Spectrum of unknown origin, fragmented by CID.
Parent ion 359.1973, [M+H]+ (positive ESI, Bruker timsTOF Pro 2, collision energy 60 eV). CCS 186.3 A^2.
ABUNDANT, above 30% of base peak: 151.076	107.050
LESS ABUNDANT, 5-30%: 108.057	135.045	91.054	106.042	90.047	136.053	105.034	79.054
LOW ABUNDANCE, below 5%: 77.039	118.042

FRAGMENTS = 151.076 C9H11O2+; 136.053 C8H8O2+; 135.045 C8H7O2+; 108.057 C7H8O+; 107.050 C7H7O+; 106.042 C7H6O+; 91.054 C7H7+; 90.047 C7H6+
FORMULA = C20H26N2O4
GROUPS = methoxy, tertiary amine, benzene ring, pyridine, pyrrolidine
SMILES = COc1ccc(CN2CC(OC)CC2COc2cccnc2)cc1OC
